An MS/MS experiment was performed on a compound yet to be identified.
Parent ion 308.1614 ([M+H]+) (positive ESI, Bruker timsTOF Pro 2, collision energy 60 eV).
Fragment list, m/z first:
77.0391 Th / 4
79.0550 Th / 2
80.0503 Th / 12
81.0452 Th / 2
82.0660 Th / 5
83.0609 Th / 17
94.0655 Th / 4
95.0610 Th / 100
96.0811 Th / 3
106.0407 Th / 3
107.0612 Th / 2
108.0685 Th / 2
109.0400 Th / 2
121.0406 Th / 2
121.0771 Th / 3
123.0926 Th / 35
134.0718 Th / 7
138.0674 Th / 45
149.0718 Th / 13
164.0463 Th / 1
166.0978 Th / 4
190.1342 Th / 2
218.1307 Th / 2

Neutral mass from [M+H]+: 308.1614 - 1.0073 = 307.1541 Da.
Accurate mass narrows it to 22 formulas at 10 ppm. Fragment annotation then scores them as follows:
C15H21N3O4 +3.0 ppm, 100%
C13H18FN7O -5.1 ppm, 100%
C9H22N7O3P +6.3 ppm, 90%
C15H22ClN5 -7.3 ppm, 97%
C10H19F2N7O2 -8.8 ppm, 91%
Tie-break: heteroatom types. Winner C15H21N3O4 (+3.0 ppm, RDBE 7); runner-up C13H18FN7O needs more element kinds.
Assign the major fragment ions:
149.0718 C8H9N2O+, loss of C7H13NO3
138.0674 C6H8N3O+, loss of C9H14O3
123.0926 C7H11N2+, loss of C8H11NO4
95.0610 C5H7N2+, loss of C10H15NO4
83.0609 C4H7N2+, loss of C11H15NO4
Fragmentation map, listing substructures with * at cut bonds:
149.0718 *C(=O)c1cc(C2CC2)n(C)n1
123.0926 *c1cc(C2CC2)n(C)n1
83.0609 *c1cc(*)n(C)n1
Everything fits Cn1nc(C(=O)NC2(CC(=O)O)CCOCC2)cc1C1CC1, a C15H21N3O4 molecule.
